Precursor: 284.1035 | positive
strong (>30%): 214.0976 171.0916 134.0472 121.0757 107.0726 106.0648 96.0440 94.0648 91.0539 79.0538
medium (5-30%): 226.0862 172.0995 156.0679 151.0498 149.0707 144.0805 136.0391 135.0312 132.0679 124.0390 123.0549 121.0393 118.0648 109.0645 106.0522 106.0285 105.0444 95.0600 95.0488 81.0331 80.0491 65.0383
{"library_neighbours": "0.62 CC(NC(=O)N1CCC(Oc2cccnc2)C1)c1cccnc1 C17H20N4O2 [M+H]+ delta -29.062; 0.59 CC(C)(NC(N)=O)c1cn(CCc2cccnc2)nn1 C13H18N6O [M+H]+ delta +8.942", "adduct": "[M+H]+", "neutral_mass": "283.0957", "formula": "C15H13N3O3", "precursor_ion": "C15H14N3O3+", "smiles": "Cc1ccc(-n2c(-c3ccc(O)cc3O)n[nH]c2=O)cc1", "instrument": "Orbitrap ID-X", "collision_energy": "60% (normalized)"}
